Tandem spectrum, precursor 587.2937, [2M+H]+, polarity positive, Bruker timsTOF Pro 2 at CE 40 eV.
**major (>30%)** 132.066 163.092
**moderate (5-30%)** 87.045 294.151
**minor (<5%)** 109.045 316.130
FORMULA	C16H20FNO3
SMILES	O=C(NC1(c2ccc(F)cc2)CCCC1)C1COCCO1
